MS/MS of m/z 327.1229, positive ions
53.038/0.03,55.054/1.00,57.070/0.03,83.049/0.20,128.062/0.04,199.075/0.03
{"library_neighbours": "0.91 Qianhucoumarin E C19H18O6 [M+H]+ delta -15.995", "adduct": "[M+H-H2O]+", "formula": "C19H20O6", "diagnostic_ions": "57.070 = butyl cation", "np_class": "Shikimates and Phenylpropanoids; Coumarins", "name": "Qianhucoumarin A", "smiles": "CC=C(C)C(=O)OC1c2c(ccc3ccc(=O)oc23)OC(C)(C)C1O", "instrument": "Orbitrap ID-X", "collision_energy": "60% (normalized)"}
